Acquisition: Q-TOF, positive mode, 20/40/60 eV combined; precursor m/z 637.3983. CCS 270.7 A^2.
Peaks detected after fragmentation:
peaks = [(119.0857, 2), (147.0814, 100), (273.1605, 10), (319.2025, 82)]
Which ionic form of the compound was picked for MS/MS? [2M+H]+
So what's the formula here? C18H26N2O3
Which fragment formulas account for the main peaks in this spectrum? 319.2025 C18H27N2O3+, 273.1605 C16H21N2O2+, 147.0814 C10H11O+
Candidate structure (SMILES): CCOC(=O)N1CCC(NC(=O)c2ccc(C(C)C)cc2)CC1
Library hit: ethyl 4-[4-(propan-2-yl)benzamido]piperidine-1-carboxylate
